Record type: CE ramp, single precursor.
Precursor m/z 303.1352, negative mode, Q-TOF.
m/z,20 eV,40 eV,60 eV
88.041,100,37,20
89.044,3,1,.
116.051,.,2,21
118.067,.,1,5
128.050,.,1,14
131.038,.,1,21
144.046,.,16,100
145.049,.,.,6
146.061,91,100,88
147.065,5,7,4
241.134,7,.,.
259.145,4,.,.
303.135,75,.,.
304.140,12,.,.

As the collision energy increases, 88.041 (C3H6NO2-) gives way to 144.046 (C9H6NO-) as the dominant ion.
{"adduct": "[M-H]-", "fragments": "146.061 C9H8NO-; 144.046 C9H6NO-; 131.038 C8H5NO-; 128.050 C9H6N-; 116.051 C8H6N-; 88.041 C3H6NO2-", "formula": "C16H20N2O4", "smiles": "CN(CC(=O)O)C(=O)CCCN1C(=O)CCc2ccccc21"}
